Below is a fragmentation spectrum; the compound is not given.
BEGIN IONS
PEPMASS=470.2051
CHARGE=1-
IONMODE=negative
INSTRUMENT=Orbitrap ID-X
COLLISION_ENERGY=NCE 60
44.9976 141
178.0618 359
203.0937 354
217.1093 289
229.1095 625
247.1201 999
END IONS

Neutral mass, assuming [M+HCOO]-: 470.2051 - 44.9982 = 425.2069 Da.
Searched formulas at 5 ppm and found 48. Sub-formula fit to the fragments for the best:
C19H28FN5O5 -1.3 ppm, 100%
C22H27N5O4 +1.4 ppm, 100%
C23H23N9 -1.8 ppm, 100%
C25H26F3N3 -2.3 ppm, 100%
C20H32FN5S2 -3.3 ppm, 100%
Explained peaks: C22H27N5O4 ties C23H23N9. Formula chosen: C22H27N5O4 (+1.4 ppm, RDBE 12).
Explained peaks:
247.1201 C12H15N4O2-, loss of C11H13NO4
229.1095 C12H13N4O-, loss of C11H15NO5
217.1093 C11H13N4O-, loss of C12H15NO5
203.0937 C10H11N4O-, loss of C13H17NO5
Possible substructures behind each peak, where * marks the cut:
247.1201 *n1c(N2CCOCC2)nc2cc(C)n(C)c2c1=O
Taken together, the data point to 2-[5,6-DIMETHYL-2-(MORPHOLIN-4-YL)-4-OXO-3H,4H,5H-PYRROLO[3,2-D]PYRIMIDIN-3-YL]-N-(4-ETHOXYPHENYL)ACETAMIDE (C22H27N5O4; c1(N2CCOCC2)nc2cc(C)n(C)c2c(=O)n1CC(=O)Nc1ccc(OCC)cc1).
Remember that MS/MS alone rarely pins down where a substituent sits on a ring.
